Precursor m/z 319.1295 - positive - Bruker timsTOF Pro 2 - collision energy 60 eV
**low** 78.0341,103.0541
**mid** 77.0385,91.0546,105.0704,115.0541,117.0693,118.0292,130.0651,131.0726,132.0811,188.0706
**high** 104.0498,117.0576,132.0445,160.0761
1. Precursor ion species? [M+H]+
2. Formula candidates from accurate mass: C16H18N2O5 (+2.0 ppm), C10H20F2N2O7 (-5.1 ppm), C9H21ClF2N6S (+5.4 ppm), C20H18N2S (+9.9 ppm); 56 CHNOPSFCl formulas within 10 ppm
3. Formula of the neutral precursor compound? C16H18N2O5
4. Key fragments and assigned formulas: 188.0706 C11H10NO2+; 160.0761 C10H10NO+; 132.0811 C9H10N+; 132.0445 C8H6NO+; 117.0576 C8H7N+; 115.0541 C9H7+; 104.0498 C7H6N+; 77.0385 C6H5+
5. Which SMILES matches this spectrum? O=C(O)C1CN(C(=O)c2cccc(N3CCCC3=O)c2)CCO1
